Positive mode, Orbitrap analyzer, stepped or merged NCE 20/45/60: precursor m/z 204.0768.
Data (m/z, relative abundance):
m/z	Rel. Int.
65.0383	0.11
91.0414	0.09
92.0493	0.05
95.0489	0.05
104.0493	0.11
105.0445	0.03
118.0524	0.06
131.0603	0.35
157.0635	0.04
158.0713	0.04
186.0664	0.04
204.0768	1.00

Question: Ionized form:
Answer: [M+H]+
Question: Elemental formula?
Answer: C10H9N3O2
Question: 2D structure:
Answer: O=C(O)c1cc2nccc(C3CC3)n2n1
